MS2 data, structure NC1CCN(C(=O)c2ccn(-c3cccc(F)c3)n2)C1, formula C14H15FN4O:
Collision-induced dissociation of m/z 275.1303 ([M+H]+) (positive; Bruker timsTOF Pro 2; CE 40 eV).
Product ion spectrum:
strong (>30%): 189.046
medium (5-30%): 134.041 160.044
weak (<5%): 141.046 161.052
